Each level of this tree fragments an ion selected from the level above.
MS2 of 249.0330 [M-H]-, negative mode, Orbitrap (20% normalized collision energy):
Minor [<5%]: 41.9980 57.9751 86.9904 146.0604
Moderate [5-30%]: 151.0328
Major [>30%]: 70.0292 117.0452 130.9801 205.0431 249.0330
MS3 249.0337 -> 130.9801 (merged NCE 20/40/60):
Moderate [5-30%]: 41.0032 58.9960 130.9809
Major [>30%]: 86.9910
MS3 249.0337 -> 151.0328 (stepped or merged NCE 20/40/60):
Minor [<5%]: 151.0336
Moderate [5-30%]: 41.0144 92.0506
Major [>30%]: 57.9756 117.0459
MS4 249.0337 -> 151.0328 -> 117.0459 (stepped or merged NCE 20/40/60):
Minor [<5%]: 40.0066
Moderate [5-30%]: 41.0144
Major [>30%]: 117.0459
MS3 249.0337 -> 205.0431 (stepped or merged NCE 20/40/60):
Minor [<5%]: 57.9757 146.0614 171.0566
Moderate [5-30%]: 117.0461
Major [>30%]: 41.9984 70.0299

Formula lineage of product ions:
C11H9N2O3S- -(C7H6N2)-> C4H3O3S-
C11H9N2O3S- -(C4H2O3)-> C7H7N2S- -(H2S)-> C7H5N2-
C11H9N2O3S- -(CO2)-> C10H9N2OS-
1. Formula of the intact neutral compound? C11H10N2O3S
2. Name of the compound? 2-[4-oxo-2-(phenylimino)-1,3-thiazolidin-5-yl]acetic acid
3. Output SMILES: O=C(O)CC1SC(Nc2ccccc2)=NC1=O
